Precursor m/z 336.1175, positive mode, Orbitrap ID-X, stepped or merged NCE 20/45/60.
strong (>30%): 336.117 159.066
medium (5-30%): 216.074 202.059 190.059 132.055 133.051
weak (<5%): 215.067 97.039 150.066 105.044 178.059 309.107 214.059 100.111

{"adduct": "[M+H]+", "formula": "C14H12F3N7", "smiles": "CN(c1nccc(C(F)(F)F)n1)C1CN(c2nccnc2C#N)C1"}
